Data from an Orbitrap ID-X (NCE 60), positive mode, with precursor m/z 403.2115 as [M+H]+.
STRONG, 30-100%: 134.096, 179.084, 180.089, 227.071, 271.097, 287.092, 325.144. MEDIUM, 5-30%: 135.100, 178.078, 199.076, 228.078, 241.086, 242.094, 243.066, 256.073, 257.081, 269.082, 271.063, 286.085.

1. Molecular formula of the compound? C23H30O6
2. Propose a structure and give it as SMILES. O(C)c1cc2c(c(OC)c1OC)-c1c(cc(OC)c(OC)c1O)CC(C)C(C)C2
3. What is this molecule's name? Schisanhenol
4. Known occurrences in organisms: Schisandra chinensis, Schisandra sphenanthera and others
